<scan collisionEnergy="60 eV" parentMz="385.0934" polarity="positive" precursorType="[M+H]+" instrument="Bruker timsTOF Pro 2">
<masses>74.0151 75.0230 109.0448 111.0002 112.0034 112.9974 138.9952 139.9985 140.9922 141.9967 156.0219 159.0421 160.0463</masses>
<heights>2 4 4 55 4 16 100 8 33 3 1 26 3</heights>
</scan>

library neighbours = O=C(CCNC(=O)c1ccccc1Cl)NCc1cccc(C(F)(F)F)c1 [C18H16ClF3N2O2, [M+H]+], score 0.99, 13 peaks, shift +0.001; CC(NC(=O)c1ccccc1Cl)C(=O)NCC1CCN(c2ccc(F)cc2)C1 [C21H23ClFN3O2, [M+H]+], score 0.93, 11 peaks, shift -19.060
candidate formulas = C18H16ClF3N2O2 (+2.3 ppm), C11H22ClFO11 (+6.9 ppm), C10H22FO12P (+7.4 ppm); 183 CHNOPSFCl formulas within 10 ppm
formula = C18H16ClF3N2O2
smiles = c1cc(C(=O)NCCC(=O)NCc2cccc(C(F)(F)F)c2)ccc1Cl
